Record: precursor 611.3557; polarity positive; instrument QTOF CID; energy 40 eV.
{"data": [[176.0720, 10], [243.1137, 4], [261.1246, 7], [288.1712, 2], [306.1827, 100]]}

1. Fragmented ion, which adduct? [2M+H]+
2. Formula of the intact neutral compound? C16H23N3O3
3. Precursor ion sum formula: C32H47N6O6+
4. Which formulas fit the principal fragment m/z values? 306.1827 C16H24N3O3+; 261.1246 C14H17N2O3+; 243.1137 C14H15N2O2+; 176.0720 C10H10NO2+
5. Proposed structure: CN(C)C(=O)c1cccc(C(=O)N2CC(O)C(N(C)C)C2)c1
6. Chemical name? 3-[(3S,4S)-3-(dimethylamino)-4-hydroxypyrrolidine-1-carbonyl]-N,N-dimethylbenzamide
